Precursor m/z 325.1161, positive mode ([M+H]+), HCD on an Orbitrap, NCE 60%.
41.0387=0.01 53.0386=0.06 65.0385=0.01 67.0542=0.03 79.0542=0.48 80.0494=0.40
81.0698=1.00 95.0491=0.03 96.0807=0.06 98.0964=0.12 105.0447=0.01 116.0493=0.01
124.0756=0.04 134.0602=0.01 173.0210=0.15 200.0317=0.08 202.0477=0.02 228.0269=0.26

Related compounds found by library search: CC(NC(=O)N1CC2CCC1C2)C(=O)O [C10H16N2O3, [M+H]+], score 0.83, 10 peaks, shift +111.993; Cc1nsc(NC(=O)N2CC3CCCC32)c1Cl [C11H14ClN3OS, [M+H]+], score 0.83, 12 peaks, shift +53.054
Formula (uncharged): C16H15F3N2O2
The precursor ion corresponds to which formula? C16H16F3N2O2+
List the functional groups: amide; benzene ring; indole; piperidine; pyrrolidine; trifluoromethyl
Proposed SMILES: C12CCC(C1)N(C(=O)c1cc3ccc(OC(F)(F)F)cc3[nH]1)C2
